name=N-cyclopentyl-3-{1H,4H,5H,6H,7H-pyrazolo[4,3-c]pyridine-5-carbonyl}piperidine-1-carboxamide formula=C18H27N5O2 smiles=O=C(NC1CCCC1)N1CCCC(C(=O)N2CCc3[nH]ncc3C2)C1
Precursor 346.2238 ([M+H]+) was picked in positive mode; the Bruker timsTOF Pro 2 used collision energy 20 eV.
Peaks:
Peak m/z: 107.061 155.082 223.145 235.156 261.135 346.225
rel_int: 3 3 36 39 62 100
CCS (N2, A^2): 190.3
